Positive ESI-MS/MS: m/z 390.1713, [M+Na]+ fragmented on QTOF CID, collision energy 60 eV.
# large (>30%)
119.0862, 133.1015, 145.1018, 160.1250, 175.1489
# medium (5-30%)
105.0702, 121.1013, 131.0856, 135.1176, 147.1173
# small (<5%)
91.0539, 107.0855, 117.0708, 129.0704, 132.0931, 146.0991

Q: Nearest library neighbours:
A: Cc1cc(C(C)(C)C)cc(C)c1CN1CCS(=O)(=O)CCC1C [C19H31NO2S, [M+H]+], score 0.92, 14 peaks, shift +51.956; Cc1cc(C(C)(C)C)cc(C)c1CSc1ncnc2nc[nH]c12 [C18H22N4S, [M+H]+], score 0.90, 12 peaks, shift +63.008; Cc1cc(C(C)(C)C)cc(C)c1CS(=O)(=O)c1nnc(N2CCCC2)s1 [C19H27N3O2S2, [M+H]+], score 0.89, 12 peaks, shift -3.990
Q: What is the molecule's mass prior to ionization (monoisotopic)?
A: 367.1817
Q: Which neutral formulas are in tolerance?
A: C19H29NO4S (+1.0 ppm), C16H28ClF2N3O2 (-4.7 ppm), C9H24F3N7O5 (+8.1 ppm); 47 CHNOPSFCl formulas within 10 ppm
Q: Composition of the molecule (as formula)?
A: C19H29NO4S
Q: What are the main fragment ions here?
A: 175.1489 C13H19+, 160.1250 C12H16+, 147.1173 C11H15+, 145.1018 C11H13+, 133.1015 C10H13+, 121.1013 C9H13+, 119.0862 C9H11+, 105.0702 C8H9+
Q: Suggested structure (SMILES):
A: Cc1cc(C(C)(C)C)cc(C)c1COC(=O)CN1CCS(=O)(=O)CC1
